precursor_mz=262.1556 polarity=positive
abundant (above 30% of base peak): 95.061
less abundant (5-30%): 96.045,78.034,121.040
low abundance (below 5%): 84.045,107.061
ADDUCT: [M+H]+
CANDIDATE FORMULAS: C14H19N3O2 (+2.3 ppm), C12H24NO3P (-4.0 ppm), C7H16FN9O (+8.2 ppm); 8 CHNOPSFCl formulas within 10 ppm
FORMULA: C14H19N3O2
SMILES: CC(C)CN1CC(C(=O)Nc2ccncc2)CC1=O
INSTRUMENT: Bruker timsTOF Pro 2
COLLISION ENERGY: 60 eV
CCS: 166.6
